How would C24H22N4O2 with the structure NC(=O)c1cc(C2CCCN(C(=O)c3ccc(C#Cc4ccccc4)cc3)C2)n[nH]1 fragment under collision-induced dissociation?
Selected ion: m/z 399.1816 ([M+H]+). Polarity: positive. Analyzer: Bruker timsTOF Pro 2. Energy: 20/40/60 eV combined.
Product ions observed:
151.055,10%; 176.063,30%; 177.070,26%; 205.066,100%; 382.156,14%; 399.182,28%
Ion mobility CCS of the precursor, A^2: 212.8
